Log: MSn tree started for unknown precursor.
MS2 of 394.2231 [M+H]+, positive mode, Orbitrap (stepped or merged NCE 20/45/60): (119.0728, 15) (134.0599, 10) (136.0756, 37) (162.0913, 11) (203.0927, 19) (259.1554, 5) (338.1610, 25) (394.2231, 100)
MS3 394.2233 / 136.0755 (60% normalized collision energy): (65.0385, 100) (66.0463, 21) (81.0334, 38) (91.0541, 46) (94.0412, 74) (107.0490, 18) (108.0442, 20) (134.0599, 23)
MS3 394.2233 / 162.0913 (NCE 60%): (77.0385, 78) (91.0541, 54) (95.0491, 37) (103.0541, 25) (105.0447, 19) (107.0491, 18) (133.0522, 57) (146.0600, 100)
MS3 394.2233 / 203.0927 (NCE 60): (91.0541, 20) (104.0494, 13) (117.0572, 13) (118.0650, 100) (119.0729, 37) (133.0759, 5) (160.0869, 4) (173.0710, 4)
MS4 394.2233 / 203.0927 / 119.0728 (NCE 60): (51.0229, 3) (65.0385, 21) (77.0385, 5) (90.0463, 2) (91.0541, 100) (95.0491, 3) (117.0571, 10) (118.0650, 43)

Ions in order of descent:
C22H28N5O2+, minus C14H18N4O gives C8H10NO+
C22H28N5O2+, minus C12H16N4O gives C10H12NO+
C22H28N5O2+, minus C12H17NO gives C10H11N4O+, minus C2H2N3O gives C8H9N+
{"formula": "C22H27N5O2", "smiles": "CCC(C)n1ncn(-c2ccc(N3CCN(c4ccc(O)cc4)CC3)cc2)c1=O"}
